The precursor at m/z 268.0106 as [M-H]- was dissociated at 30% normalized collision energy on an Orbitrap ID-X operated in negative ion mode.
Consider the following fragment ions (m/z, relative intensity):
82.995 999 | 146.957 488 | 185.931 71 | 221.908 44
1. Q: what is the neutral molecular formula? C11H11NO3S2
2. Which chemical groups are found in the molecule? phenol, aniline nitrogen, sulfonamide, benzene ring, thiophene
3. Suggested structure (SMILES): S(=O)(=O)(c1cccs1)N(C)c1ccc(O)cc1
